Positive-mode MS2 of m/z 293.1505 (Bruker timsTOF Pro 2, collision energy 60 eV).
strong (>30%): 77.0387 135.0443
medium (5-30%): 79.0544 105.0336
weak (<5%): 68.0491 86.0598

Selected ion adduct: [M+H]+. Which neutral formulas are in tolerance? C18H19F3 (-2.3 ppm), C14H25ClO4 (-3.1 ppm), C15H20N2O4 (+3.1 ppm); 24 CHNOPSFCl formulas within 10 ppm. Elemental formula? C15H20N2O4. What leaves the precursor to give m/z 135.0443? C7H14N2O2. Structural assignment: C1Oc2ccc(CN(CC)C(=O)C3CC(O)CN3)cc2O1.
